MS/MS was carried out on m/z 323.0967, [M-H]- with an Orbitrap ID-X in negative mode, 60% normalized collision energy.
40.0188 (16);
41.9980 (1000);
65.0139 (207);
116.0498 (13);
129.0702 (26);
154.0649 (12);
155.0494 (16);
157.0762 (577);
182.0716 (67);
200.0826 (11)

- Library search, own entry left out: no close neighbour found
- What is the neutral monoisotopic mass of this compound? 324.1045
- Formula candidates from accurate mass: C17H16N4OS (-1.6 ppm), C10H19F3O8 (+2.4 ppm), C11H18ClF5N2O (+3.7 ppm); 29 CHNOPSFCl formulas within 5 ppm
- What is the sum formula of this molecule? C17H16N4OS
- Assign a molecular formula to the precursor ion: C17H15N4OS-
- Functional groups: amide; benzene ring; thiophene; pyrazole
- Top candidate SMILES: Cc1ccc(-c2cc(C(=O)NN=Cc3sccc3C)[nH]n2)cc1
